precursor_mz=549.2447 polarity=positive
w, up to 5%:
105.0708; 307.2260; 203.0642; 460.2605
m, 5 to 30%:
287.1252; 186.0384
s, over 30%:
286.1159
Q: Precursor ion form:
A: [2M+Na]+
Q: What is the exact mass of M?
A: 263.1270
Q: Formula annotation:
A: C13H17N3O3
Q: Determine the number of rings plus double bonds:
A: 7
Q: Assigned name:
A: 3-cyclopropyl-N-[2-(furan-2-yl)ethyl]-4-oxoimidazolidine-1-carboxamide
Q: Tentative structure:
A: O=C(NCCc1ccco1)N1CC(=O)N(C2CC2)C1
Q: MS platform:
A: Bruker timsTOF Pro 2
Q: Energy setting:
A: stepped 20/40/60 eV
Q: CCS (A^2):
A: 280.8
